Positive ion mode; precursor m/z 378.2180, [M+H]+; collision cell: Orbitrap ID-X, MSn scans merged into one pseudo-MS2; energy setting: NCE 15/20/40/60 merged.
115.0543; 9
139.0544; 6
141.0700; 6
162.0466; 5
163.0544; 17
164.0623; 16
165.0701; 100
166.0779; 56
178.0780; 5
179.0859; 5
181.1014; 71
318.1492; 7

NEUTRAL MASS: 377.2103
CANDIDATE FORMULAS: C17H32ClF4NO (-0.3 ppm), C14H29FN7O2P (+0.8 ppm), C23H27N3O2 (+1.1 ppm), C13H28FN9OS (-3.8 ppm); 22 CHNOPSFCl formulas within 5 ppm
FORMULA: C23H27N3O2
SMILES: COc1nc(OCc2cccc(-c3ccccc3)c2C)ccc1CNCCN
